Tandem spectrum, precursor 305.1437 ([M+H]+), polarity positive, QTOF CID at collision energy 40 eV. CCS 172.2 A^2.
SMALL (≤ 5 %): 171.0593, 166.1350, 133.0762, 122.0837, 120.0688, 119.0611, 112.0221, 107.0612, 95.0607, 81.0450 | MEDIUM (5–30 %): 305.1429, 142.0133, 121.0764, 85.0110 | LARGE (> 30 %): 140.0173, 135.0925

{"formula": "C15H20N4OS", "smiles": "C1(CN(C)C(=O)c2scnc2CC)CCc2nccn2C1"}
